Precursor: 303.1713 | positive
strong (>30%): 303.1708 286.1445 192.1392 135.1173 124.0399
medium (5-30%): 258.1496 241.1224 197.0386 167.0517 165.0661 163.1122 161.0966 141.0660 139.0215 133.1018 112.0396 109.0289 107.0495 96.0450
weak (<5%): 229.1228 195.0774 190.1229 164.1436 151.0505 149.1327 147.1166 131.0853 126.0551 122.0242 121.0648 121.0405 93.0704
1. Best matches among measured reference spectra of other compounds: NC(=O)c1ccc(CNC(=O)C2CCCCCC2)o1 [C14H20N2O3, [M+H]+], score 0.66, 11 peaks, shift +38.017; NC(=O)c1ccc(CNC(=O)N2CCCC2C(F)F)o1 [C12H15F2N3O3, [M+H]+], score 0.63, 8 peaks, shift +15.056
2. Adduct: [M+H-H2O]+
3. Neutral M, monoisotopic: 320.1736
4. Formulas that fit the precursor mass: C18H20N6 (-1.1 ppm), C15H29O5P (-2.1 ppm), C17H24N2O4 (+3.1 ppm), C8H23F3N8S (+8.6 ppm); 28 CHNOPSFCl formulas within 10 ppm
5. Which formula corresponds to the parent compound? C17H24N2O4
6. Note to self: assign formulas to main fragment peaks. 286.1445 C17H20NO3+, 192.1392 C12H18NO+, 163.1122 C11H15O+, 135.1173 C10H15+, 124.0399 C6H6NO2+
7. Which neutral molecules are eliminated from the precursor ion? H3N (ammonia) to 286.1445
8. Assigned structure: NC(=O)c1ccc(CNC(=O)C2CC(O)(C3CCCCC3)C2)o1
9. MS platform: Bruker timsTOF Pro 2
10. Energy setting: 20 eV
11. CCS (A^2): 168.3
